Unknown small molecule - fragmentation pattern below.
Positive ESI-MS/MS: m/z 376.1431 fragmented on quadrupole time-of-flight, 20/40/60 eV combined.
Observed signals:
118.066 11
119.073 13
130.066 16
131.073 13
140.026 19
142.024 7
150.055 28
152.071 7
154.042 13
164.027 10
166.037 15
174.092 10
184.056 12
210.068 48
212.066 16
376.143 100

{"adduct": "[M+H]+", "neutral_mass": "375.1350", "precursor_ion": "C19H23ClN3O3+", "fragments": "210.068 C11H13ClNO+; 154.042 C8H9ClN+; 150.055 C8H8NO2+; 140.026 C7H7ClN+; 131.073 C9H9N+; 130.066 C9H8N+; 119.073 C8H9N+; 118.066 C8H8N+", "formula": "C19H22ClN3O3", "rdbe": "10", "groups": "amide, aniline nitrogen, benzene ring, morpholine, aryl chloride", "smiles": "O=C(NCC1CN(c2ccc(Cl)cc2)CCO1)c1onc2c1CCCC2", "name": "N-{[4-(4-chlorophenyl)morpholin-2-yl]methyl}-4,5,6,7-tetrahydro-2,1-benzoxazole-3-carboxamide"}
